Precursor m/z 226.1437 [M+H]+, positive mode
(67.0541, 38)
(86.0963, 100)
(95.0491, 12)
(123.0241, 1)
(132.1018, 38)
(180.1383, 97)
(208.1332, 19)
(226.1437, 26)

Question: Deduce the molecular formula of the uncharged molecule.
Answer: C12H19NO3
Question: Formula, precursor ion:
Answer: C12H20NO3+
Question: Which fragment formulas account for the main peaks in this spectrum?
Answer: 208.1332 C12H18NO2+, 180.1383 C11H18NO+, 132.1018 C6H14NO2+, 95.0491 C6H7O+, 86.0963 C5H12N+, 67.0541 C5H7+
Question: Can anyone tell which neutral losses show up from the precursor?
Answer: H2O (water) to 208.1332; CH2O2 (formic acid (or H2O + CO)) to 180.1383
Question: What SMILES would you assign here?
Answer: CC(C)(C)C(NC(=O)C1CC=CC1)C(=O)O
Question: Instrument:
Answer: Orbitrap ID-X
Question: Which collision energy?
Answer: 15% (normalized)
